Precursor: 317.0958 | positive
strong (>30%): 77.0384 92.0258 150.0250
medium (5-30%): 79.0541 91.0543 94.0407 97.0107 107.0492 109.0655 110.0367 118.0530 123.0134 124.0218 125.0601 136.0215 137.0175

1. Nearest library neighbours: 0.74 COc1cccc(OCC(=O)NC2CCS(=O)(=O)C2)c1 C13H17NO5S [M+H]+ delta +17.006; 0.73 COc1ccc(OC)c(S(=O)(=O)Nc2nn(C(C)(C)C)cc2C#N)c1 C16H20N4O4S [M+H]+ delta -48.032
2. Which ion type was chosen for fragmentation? [M+H]+
3. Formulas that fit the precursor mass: C16H16N2O3S (+1.1 ppm), C16H14ClFN4 (-1.8 ppm), C14H13FN6S (-6.7 ppm), C13H20N2O3S2 (-9.5 ppm); 63 CHNOPSFCl formulas within 10 ppm
4. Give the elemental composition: C16H16N2O3S
5. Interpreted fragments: 150.0250 C7H6N2S+, 110.0367 C6H6O2+, 107.0492 C7H7O+, 92.0258 C6H4O+, 77.0384 C6H5+
6. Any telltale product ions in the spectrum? 77.0384 = phenyl
7. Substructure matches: amide; methoxy; nitrile; benzene ring; thiophene
8. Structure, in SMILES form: CCc1cc(C#N)c(NC(=O)COc2cccc(OC)c2)s1
9. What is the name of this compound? N-(3-cyano-5-ethylthiophen-2-yl)-2-(3-methoxyphenoxy)acetamide
10. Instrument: Bruker timsTOF Pro 2
11. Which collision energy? 60 eV
12. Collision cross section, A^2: 169.6
